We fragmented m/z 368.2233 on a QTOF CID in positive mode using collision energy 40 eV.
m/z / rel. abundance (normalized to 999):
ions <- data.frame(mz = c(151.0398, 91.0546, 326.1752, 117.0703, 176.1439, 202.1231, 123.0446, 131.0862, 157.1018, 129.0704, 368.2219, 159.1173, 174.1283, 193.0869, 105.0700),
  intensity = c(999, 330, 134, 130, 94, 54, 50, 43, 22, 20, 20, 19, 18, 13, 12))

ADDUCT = [M+H]+
CANDIDATE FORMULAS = C17H35Cl2N3O (+0.8 ppm), C14H34N5O2PS (-2.9 ppm), C23H29NO3 (+3.5 ppm), C20H31ClFN3 (-8.3 ppm), C16H34FN3OS2 (+9.0 ppm); 33 CHNOPSFCl formulas within 10 ppm
FORMULA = C23H29NO3
DIAGNOSTIC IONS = 91.0546 = benzyl/tropylium
RDBE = 10
SMILES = COc1cc(C(=O)N2CCC(Cc3ccccc3)CC2)ccc1OC(C)C
NAME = 4-benzyl-1-[3-methoxy-4-(propan-2-yloxy)benzoyl]piperidine
